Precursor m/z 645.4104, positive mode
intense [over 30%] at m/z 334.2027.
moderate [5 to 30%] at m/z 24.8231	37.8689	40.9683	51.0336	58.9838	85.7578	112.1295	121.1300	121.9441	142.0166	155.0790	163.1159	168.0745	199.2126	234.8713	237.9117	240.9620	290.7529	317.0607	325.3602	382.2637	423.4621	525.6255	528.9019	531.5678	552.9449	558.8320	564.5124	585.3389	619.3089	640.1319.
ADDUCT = [2M+Na]+
FORMULA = C18H25N5
INSTRUMENT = Bruker timsTOF Pro 2
COLLISION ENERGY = 20/40/60 eV combined
CCS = 260.7
